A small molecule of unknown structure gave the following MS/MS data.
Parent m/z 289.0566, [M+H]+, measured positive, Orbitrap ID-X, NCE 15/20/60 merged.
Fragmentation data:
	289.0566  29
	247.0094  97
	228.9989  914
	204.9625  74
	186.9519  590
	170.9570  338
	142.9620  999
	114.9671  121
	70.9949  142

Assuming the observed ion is [M+H]+, M is 289.0566 - 1.0073 = 288.0493 Da.
How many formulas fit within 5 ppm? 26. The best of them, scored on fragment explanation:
C10H16ClF2O3P -0.1 ppm, 92%
C8H13FO10 +0.2 ppm, 96%
C12H16O4S2 +1.1 ppm, 100%
Most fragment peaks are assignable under C12H16O4S2, so it is kept (+1.1 ppm, RDBE 5).
Fragments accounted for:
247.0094 C9H11O4S2+, loss of propene (C3H6)
228.9989 C9H9O3S2+, loss of C3H8O
204.9625 C6H5O4S2+, loss of C6H12
186.9519 C6H3O3S2+, loss of C6H14O
170.9570 C6H3O2S2+, loss of C6H14O2
142.9620 C5H3OS2+, loss of C7H14O3
114.9671 C4H3S2+, loss of C8H14O4
Give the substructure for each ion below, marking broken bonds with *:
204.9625 *OC(=O)C(C(=O)O*)=C1SC=CS1
170.9570 *C(=O)C(C(*)=O)=C1SC=CS1
114.9671 *C(*)=C1SC=CS1
The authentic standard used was malotilate, C12H16O4S2, SMILES CC(C)OC(=O)C(C(=O)OC(C)C)=C1SC=CS1.
Alternative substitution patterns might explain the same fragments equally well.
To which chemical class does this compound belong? Organic acids and derivatives > Carboxylic acids and derivatives > Dicarboxylic acids and derivatives
